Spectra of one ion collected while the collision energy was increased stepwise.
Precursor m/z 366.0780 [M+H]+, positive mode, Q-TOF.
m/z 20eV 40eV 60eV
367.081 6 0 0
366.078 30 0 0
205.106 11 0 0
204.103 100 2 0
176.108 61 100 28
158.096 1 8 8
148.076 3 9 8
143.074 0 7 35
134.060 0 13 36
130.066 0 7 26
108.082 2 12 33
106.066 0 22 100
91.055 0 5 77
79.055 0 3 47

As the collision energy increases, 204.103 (C12H14NO2+) gives way to 106.066 (C7H8N+) as the dominant ion.
{"formula": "C17H17Cl2N3O2", "smiles": "O=C(Nc1cccc(CNc2ncc(Cl)cc2Cl)c1)C1CCCO1"}
